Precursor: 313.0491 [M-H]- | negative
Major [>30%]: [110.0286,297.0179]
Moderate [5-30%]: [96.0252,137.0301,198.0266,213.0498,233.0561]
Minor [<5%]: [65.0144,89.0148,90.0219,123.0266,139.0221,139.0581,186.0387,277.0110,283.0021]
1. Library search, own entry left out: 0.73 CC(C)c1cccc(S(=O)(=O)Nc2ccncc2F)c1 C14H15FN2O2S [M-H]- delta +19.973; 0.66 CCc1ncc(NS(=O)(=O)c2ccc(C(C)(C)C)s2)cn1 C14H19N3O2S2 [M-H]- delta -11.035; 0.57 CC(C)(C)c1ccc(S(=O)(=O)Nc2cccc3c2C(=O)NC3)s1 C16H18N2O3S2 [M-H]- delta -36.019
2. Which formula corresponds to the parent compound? C13H15FN2O2S2
3. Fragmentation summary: 297.0179 C12H10FN2O2S2-; 123.0266 C7H7S-; 96.0252 C5H3FN-
4. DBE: 7
5. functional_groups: sulfonamide; pyridine; thiophene; aryl fluoride
6. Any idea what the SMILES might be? CC(C)(C)c1ccc(S(=O)(=O)Nc2ccncc2F)s1
7. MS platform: Bruker timsTOF Pro 2
8. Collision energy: 60 eV
9. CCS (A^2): 171.3
